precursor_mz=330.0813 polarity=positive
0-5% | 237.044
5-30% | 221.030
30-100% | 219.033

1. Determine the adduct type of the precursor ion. [M+H]+
2. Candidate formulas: C9H15Cl2F2N7 (+1.9 ppm), C17H13ClFN3O (+2.8 ppm), C7H14ClF2N9S (-2.8 ppm); 72 CHNOPSFCl formulas within 10 ppm
3. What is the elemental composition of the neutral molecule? C17H13ClFN3O
4. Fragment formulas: 219.033 C11H8ClN2O+
5. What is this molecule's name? 5-(4-chlorophenyl)-N-(2-fluorophenyl)-4-methyl-1H-pyrazole-3-carboxamide
6. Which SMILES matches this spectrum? Cc1c(C(=O)Nc2ccccc2F)n[nH]c1-c1ccc(Cl)cc1
7. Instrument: Bruker timsTOF Pro 2
8. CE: 20 eV
9. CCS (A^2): 177.2
